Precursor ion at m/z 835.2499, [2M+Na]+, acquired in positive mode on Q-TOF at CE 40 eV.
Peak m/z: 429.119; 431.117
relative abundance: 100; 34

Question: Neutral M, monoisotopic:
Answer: 406.1295
Question: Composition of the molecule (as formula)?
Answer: C20H23ClN2O5
